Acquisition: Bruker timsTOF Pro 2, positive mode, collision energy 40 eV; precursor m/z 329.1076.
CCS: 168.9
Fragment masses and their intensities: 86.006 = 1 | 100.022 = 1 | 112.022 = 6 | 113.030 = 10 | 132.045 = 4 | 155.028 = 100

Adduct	[M+H]+
Precursor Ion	C16H17N4O2S+
Fragments	155.028 C6H7N2OS+; 113.030 C5H7NS+; 112.022 C5H6NS+
Formula	C16H16N4O2S
Groups	nitrile; urea; benzene ring; thiazole
Smiles	C(#N)c1ccc(OC2CN(C(=O)NCc3scnc3C)C2)cc1
Name	3-(4-cyanophenoxy)-N-[(4-methyl-1,3-thiazol-5-yl)methyl]azetidine-1-carboxamide
